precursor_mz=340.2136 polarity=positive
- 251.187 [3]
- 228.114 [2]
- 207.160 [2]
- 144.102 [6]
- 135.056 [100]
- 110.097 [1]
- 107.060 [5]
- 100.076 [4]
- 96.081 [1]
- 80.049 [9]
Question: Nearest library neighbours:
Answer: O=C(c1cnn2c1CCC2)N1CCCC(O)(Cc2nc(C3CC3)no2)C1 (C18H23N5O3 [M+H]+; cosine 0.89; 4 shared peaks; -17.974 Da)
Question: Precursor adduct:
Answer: [M+H]+
Question: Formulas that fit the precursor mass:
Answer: C19H25N5O (+1.2 ppm), C15H31ClFN3O2 (-7.5 ppm), C16H29N5OS (-8.7 ppm); 23 CHNOPSFCl formulas within 10 ppm
Question: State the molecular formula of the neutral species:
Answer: C19H25N5O
Question: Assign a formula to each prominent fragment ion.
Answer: 135.056 C7H7N2O+; 107.060 C6H7N2+; 100.076 C5H10NO+; 80.049 C5H6N+
Question: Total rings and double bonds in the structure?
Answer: 10
Question: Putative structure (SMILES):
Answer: CNc1ccc(C(=O)N(C)CC2CCN(C)C2c2cccnc2)cn1
Question: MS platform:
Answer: Bruker timsTOF Pro 2
Question: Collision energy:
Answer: 40 eV
Question: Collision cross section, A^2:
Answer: 184.8
